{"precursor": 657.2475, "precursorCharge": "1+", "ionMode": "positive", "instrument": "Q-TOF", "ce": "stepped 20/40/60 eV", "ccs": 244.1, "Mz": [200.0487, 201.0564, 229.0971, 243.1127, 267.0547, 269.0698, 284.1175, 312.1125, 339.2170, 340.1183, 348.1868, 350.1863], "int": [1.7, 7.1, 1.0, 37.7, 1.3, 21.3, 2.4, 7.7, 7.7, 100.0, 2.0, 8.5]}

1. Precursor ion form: [2M+Na]+
2. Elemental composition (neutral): C15H16FN5O2
3. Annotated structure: c1c(C(=O)N(C)C)nnn1C1CCN(c2ccccc2F)C1=O
